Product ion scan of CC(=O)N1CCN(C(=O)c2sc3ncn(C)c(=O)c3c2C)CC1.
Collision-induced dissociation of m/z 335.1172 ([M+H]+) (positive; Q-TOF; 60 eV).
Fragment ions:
(68.9812 4%)  (82.9947 5%)  (94.9948 4%)  (108.0438 4%)[C6H6NO+]  (110.0076 26%)  (110.9900 20%)  (122.0062 26%)  (135.0576 22%)  (138.0013 73%)  (138.0049 9%)  (139.9962 4%)  (150.0001 4%)[C7H4NOS+]  (151.0311 5%)[C7H7N2S+]  (165.9953 5%)  (179.0282 89%)[C8H7N2OS+]  (181.0213 5%)  (181.0257 8%)  (207.0230 100%)[C9H7N2O2S+]  (209.0155 11%)  (209.0256 8%)
